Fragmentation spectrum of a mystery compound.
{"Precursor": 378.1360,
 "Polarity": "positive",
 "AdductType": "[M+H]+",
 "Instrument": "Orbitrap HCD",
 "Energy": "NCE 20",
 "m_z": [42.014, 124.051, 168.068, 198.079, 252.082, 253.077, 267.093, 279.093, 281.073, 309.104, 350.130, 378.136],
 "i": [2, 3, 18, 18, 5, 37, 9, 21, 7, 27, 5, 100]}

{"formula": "C20H16FN5O2", "rdbe": "15", "smiles": "c1cc2c(Oc3ccc(F)cc3)ccc(NC(=O)CCn3ccnn3)c2cn1"}
